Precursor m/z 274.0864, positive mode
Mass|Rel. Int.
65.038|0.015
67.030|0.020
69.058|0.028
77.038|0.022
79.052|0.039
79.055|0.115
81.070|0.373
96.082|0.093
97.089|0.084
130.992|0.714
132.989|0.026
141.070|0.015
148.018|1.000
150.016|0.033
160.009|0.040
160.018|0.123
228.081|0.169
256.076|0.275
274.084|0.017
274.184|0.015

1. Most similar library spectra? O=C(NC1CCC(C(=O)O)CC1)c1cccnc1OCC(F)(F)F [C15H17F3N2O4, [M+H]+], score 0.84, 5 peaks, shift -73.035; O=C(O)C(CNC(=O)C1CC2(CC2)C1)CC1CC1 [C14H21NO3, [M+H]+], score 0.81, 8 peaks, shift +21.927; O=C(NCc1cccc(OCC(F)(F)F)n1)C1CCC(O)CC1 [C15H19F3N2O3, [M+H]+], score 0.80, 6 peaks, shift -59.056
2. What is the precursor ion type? [M+H]+
3. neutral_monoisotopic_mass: 273.0783
4. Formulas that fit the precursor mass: C8H9F2N7O2 (+2.0 ppm), C10H15N3O4S (+2.9 ppm), C9H18Cl2FN3O (-7.2 ppm); 36 CHNOPSFCl formulas within 10 ppm
5. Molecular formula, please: C10H15N3O4S
6. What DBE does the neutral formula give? 5
7. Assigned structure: O=C(O)C1(CNS(=O)(=O)c2c[nH]cn2)CCCC1
8. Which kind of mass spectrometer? Bruker timsTOF Pro 2
9. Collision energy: stepped 20/40/60 eV
10. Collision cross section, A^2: 159.8
